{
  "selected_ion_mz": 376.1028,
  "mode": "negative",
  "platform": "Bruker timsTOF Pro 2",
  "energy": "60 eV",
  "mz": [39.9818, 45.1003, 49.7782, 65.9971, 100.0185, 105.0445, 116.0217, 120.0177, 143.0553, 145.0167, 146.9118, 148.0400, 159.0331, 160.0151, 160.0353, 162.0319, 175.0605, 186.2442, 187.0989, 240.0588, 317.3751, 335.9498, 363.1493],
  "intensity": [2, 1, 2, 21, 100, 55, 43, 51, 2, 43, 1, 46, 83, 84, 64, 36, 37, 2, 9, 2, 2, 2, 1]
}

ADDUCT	[M-H]-
FORMULA	C17H14F3N5O2
GROUPS	lactam; benzene ring; pyrimidine; trifluoromethyl
SMILES	Cc1noc2ncnc(NC3CCN(c4ccccc4C(F)(F)F)C3=O)c12
